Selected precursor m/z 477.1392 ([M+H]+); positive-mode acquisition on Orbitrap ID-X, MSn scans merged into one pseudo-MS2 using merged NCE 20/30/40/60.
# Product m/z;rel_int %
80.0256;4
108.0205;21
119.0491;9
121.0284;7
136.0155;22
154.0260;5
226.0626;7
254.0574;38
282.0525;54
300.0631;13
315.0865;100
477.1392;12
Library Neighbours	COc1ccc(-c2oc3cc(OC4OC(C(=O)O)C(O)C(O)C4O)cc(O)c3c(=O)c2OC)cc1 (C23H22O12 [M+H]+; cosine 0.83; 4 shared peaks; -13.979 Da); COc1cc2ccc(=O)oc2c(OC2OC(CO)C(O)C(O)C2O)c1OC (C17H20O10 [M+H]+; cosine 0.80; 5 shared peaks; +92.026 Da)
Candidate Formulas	C23H24O11 (+0.1 ppm), C15H19F3N10O3S (+1.0 ppm), C20H28Cl2FN4O2P (+1.7 ppm), C13H24F3N8O4PS (-2.5 ppm), C17H25F5N4O2S2 (-4.2 ppm); 195 CHNOPSFCl formulas within 5 ppm
Formula	C23H24O11
Class	Phenylpropanoids and polyketides > Flavonoids > Flavonoid glycosides
Smiles	COc1cc2oc(-c3ccc(OC4OC(CO)C(O)C(O)C4O)cc3)cc(=O)c2c(O)c1OC
Name	Cirsimarin
